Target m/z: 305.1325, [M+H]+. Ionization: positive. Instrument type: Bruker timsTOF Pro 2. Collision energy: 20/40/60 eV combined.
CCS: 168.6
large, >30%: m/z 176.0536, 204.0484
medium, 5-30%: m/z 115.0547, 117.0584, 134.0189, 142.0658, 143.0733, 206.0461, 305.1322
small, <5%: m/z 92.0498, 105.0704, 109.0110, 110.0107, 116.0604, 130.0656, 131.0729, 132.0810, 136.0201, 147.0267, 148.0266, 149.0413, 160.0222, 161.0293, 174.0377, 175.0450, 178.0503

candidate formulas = C11H23F3N2S2 (-0.8 ppm), C16H20N2O2S (+2.2 ppm), C14H25O3PS (-3.2 ppm); 42 CHNOPSFCl formulas within 10 ppm
formula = C16H20N2O2S
groups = amide; thiophene
smiles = Cc1sc(-n2cccc2)c(C(=O)NCC2CCOC2)c1C
